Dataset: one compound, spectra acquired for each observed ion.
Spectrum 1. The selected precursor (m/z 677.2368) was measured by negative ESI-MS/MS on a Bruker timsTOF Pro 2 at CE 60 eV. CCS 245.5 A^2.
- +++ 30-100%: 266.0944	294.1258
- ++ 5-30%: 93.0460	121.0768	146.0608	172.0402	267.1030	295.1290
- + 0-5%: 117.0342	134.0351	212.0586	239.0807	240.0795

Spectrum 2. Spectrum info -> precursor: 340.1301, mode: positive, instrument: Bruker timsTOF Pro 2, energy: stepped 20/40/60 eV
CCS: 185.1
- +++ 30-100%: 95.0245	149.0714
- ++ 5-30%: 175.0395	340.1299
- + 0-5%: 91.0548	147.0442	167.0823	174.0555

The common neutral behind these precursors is 339.1220 from 677.2368 as [2M-H]-; 339.1228 from 340.1301 as [M+H]+.
Formula	C18H17N3O4
Fragments	from the [M+H]+ precursor, 175.0395 C10H7O3+; 149.0714 C8H9N2O+; 95.0245 C4H3N2O+
Smiles	O=C(NCc1c(C(=O)O)oc2ccccc12)c1cnn(C2CCC2)c1
